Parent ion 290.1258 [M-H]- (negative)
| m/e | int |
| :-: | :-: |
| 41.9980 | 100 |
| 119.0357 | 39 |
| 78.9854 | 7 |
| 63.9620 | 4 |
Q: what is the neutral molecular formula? C13H17N5O3
Which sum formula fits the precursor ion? C13H16N5O3-
Structure, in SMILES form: CCC(CC)(CNC(=O)c1nc2ncccn2n1)C(=O)O
Instrument: Orbitrap ID-X
Collision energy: 60% (normalized)
